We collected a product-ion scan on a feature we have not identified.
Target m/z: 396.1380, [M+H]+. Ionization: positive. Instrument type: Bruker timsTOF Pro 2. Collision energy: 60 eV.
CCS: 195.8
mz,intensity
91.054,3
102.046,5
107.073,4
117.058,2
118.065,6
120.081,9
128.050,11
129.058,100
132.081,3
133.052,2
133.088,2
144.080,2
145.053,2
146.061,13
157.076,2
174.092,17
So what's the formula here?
C21H21N3O3S
Compound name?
N-methyl-N-[1-(3-methylphenyl)-2-oxopyrrolidin-3-yl]isoquinoline-5-sulfonamide
Which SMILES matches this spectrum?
Cc1cccc(N2CCC(N(C)S(=O)(=O)c3cccc4cnccc34)C2=O)c1
